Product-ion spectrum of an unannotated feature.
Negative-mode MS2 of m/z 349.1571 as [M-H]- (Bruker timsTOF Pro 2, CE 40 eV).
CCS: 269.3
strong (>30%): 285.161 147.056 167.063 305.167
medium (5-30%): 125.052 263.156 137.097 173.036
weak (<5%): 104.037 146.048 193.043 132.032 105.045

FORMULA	C18H23FN2O4
SMILES	CC(=O)Nc1cc(NC(=O)CC2(CC(=O)O)CCCCC2)ccc1F
NAME	2-(1-{[(3-acetamido-4-fluorophenyl)carbamoyl]methyl}cyclohexyl)acetic acid
